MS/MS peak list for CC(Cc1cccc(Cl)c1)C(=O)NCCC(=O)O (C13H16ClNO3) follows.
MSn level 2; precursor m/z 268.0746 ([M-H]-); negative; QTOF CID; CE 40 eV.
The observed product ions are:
84.045 (9, C4H6NO-), 88.041 (68, C3H6NO2-), 158.063 (5, C10H8NO-), 160.076 (42, C10H10NO-), 164.002 (19, C9H5ClO-), 179.028 (70, C10H8ClO-), 196.054 (100, C10H11ClNO-)
